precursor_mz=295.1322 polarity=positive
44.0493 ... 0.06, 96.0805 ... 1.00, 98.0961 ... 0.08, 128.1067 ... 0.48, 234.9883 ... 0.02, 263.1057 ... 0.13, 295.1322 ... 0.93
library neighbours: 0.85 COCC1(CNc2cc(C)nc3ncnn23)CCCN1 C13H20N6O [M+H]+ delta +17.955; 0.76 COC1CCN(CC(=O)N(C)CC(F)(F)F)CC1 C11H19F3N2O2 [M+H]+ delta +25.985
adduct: [M+H]+
formula: C14H19ClN4O
precursor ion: C14H20ClN4O+
fragments: 263.1057 C13H16ClN4+; 128.1067 C7H14NO+; 98.0961 C6H12N+; 96.0805 C6H10N+; 44.0493 C2H6N+
smiles: COCC1(CNc2nc(C)c(C#N)cc2Cl)CCCN1
name: 5-chloro-6-({[2-(methoxymethyl)pyrrolidin-2-yl]methyl}amino)-2-methylpyridine-3-carbonitrile
instrument: Orbitrap ID-X
collision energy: NCE 20%
